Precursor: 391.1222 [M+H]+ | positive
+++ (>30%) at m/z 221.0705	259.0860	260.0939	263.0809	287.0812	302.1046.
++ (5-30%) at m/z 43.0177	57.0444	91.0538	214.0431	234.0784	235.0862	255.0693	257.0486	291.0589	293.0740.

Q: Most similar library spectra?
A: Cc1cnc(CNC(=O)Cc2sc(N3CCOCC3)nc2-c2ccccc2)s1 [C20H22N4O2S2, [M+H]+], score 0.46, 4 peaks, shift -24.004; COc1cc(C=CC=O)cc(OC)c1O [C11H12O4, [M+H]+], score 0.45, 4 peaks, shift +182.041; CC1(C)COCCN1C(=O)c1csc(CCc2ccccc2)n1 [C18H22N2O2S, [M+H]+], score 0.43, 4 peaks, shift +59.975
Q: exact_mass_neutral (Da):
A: 390.1150
Q: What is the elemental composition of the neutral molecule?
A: C21H18N4O2S
Q: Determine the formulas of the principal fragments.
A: 263.0809 C16H11N2O2+; 257.0486 C12H9N4OS+; 255.0693 C13H11N4S+; 235.0862 C15H11N2O+; 221.0705 C14H9N2O+; 214.0431 C11H8N3S+; 91.0538 C7H7+; 43.0177 C2H3O+
Q: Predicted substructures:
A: ketone, benzene ring, thiazole, pyrimidine
Q: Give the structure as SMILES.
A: CNc1nc(C)c(-c2nc3ccccc3c(=O)n2-c2ccc(C(C)=O)cc2)s1
Q: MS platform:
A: Orbitrap ID-X
Q: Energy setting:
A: NCE 60%
